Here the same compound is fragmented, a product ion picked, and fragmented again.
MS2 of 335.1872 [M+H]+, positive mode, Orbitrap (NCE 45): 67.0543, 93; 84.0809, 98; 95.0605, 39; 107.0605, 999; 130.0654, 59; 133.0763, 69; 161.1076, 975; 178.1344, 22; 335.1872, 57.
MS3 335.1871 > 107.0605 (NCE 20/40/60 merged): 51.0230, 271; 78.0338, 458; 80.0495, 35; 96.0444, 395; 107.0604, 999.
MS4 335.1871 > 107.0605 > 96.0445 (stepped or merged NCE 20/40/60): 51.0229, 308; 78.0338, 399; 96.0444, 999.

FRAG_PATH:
C20H23N4O+ -(C14H16N2O)-> C6H7N2+
{"formula": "C20H22N4O", "smiles": "N#Cc1ccc(CCC(=O)NCC2CCCN2c2ccccn2)cc1", "name": "3-(4-cyanophenyl)-N-((1-(pyridin-2-yl)pyrrolidin-2-yl)methyl)propanamide"}
